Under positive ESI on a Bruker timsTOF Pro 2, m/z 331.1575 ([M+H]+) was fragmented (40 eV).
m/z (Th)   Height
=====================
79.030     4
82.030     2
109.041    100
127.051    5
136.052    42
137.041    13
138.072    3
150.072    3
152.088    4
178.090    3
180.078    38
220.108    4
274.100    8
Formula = C17H19FN4O2
Smiles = COc1cncc(C(=O)N2CCN(c3cccc(F)c3)CC2C)n1
Name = 2-[4-(3-fluorophenyl)-2-methylpiperazine-1-carbonyl]-6-methoxypyrazine
